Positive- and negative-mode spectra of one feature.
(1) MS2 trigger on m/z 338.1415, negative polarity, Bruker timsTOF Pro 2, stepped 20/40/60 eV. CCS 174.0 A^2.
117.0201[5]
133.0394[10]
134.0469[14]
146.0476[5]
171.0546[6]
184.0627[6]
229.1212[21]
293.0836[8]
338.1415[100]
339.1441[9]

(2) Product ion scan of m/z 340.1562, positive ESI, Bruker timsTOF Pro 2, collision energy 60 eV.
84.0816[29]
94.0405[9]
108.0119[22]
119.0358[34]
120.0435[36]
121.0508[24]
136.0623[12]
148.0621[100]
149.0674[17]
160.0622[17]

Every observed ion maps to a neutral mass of 339.1488 from 338.1415 as [M-H]-; 339.1489 from 340.1562 as [M+H]+.
1. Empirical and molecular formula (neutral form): C13H21N7O2S
2. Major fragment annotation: from the [M-H]- precursor, 293.0836 C11H13N6O2S-; 229.1212 C11H13N6-; 184.0627 C9H6N5-; 134.0469 C5H4N5-; 117.0201 C5HN4-
3. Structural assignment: CN(C)S(=O)(=O)N1CCCCC1CNc1ncnc2nc[nH]c12
4. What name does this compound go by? N,N-dimethyl-2-{[(7H-purin-6-yl)amino]methyl}piperidine-1-sulfonamide
